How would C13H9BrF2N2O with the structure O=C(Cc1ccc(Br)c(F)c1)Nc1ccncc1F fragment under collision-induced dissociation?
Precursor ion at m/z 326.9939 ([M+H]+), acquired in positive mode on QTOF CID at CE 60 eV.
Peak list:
mass=186.9559, height=187 / mass=113.0516, height=999
mass=108.0375, height=97 C7H5F+ / mass=107.0294, height=36 C7H4F+
mass=96.0248, height=99 C5H3FN+ / mass=93.0449, height=31 C5H5N2+
mass=86.0401, height=32
